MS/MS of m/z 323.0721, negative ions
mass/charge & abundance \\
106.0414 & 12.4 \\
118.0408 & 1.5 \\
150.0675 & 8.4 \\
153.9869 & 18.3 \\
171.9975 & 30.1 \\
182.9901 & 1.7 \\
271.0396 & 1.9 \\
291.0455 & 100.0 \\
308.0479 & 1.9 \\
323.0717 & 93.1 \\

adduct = [M-H]-
formula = C14H14ClFN4O2
fragments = 291.0455 C13H9ClFN4O-; 171.9975 C7H4ClFNO-; 153.9869 C7H2ClFN-
name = 5-[(2S,4R)-1-(3-chloro-5-fluorobenzoyl)-4-methoxypyrrolidin-2-yl]-1H-1,2,4-triazole
smiles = COC1CC(c2ncn[nH]2)N(C(=O)c2cc(F)cc(Cl)c2)C1
instrument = Bruker timsTOF Pro 2
collision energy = 20 eV
ccs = 178.6
